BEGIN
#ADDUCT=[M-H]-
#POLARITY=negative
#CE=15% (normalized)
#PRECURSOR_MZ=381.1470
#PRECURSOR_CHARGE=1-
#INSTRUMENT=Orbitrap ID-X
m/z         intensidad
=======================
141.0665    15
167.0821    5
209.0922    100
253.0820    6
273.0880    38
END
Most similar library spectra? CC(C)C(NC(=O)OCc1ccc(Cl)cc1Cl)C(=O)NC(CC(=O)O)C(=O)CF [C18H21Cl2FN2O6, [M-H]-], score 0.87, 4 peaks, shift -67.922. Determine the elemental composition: C18H23FN2O6. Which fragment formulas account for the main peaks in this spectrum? 273.0880 C14H13N2O4-; 253.0820 C11H13N2O5-; 209.0922 C10H13N2O3-; 167.0821 C8H11N2O2-; 141.0665 C6H9N2O2-. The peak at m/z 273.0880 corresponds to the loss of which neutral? C4H9FO2. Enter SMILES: CC(C)C(NC(=O)OCc1ccccc1)C(=O)NC(CC(=O)O)C(=O)CF.
